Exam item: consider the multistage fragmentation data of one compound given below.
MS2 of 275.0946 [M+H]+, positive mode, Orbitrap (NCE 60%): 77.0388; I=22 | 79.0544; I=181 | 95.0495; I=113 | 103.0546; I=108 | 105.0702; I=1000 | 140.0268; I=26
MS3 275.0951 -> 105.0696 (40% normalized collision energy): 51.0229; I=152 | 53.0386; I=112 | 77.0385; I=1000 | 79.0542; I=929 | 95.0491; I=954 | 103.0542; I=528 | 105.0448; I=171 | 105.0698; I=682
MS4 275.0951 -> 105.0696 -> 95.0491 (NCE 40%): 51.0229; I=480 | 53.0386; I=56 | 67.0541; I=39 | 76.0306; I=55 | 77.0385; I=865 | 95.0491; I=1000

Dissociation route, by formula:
C15H16ClN2O+ -(C7H7ClN2O)-> C8H9+
Predicted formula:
C15H15ClN2O
Molecular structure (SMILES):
Cc1ccccc1CNc1cc(C(N)=O)ccc1Cl
